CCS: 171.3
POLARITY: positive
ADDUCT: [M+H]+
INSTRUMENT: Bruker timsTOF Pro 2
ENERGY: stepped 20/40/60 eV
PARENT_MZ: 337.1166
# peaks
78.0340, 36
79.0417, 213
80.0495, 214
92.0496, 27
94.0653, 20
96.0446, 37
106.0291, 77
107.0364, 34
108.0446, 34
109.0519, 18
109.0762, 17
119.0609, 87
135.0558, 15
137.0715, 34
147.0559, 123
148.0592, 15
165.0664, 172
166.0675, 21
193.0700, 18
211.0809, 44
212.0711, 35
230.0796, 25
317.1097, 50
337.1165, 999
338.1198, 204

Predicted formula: C17H15F3N2O2. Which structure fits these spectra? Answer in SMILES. O=C(c1ccncc1)N1CC(O)CC1c1cccc(C(F)(F)F)c1. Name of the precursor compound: 1-(pyridine-4-carbonyl)-5-[3-(trifluoromethyl)phenyl]pyrrolidin-3-ol.
